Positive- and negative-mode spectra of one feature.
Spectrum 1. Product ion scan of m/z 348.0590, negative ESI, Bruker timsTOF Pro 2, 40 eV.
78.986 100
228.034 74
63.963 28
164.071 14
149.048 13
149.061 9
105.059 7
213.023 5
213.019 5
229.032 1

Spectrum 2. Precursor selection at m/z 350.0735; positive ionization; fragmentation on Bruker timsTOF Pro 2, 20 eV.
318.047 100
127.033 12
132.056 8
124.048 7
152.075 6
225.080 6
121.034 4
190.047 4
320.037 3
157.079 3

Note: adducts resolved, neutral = 349.0663 from 348.0590 as [M-H]-; 349.0662 from 350.0735 as [M+H]+.
Elemental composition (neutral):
C13H19NO6S2
Major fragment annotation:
from the [M+H]+ precursor, 318.047 C12H16NO5S2+, 121.034 C4H9O2S+
Annotated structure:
COC(=O)c1ccc(C)c(S(=O)(=O)NCCCS(C)(=O)=O)c1
